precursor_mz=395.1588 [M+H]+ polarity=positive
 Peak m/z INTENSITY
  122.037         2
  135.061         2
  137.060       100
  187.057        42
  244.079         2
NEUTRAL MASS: 394.1504
CANDIDATE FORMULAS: C15H27N2O8P (+2.6 ppm), C20H21F3N2O3 (+2.8 ppm), C14H23FN4O8 (+3.9 ppm), C15H27F5N2S2 (-5.2 ppm), C14H26ClF3N2O5 (+8.3 ppm); 137 CHNOPSFCl formulas within 10 ppm
FORMULA: C20H21F3N2O3
FRAGMENTS: 187.057 C9H9F2O2+
GROUPS: methoxy, urea, benzene ring, aryl fluoride
SMILES: COc1cc(CN(C)C(=O)NC2CC2c2ccc(F)cc2)ccc1OC(F)F
INSTRUMENT: Bruker timsTOF Pro 2
COLLISION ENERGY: 40 eV
CCS: 193.1
